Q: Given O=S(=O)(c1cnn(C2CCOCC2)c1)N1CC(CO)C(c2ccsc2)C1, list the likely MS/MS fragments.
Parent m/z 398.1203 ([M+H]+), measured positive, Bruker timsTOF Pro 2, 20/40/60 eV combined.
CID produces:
**Dominant (30-100%)** 215.0492, 398.1216 [C17H24N3O4S2+]
**Intermediate (5-30%)** 97.0118 [C5H5S+], 123.0273 [C7H7S+], 130.9919 [C3H3N2O2S+], 137.0428 [C8H9S+], 149.0430 [C9H9S+], 164.0539 [C9H10NS+], 244.0757, 314.0641 [C12H16N3O3S2+], 380.1105 [C17H22N3O3S2+]
**Minor (0-5%)** 165.0612 [C9H11NS+]
CCS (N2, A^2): 193.9
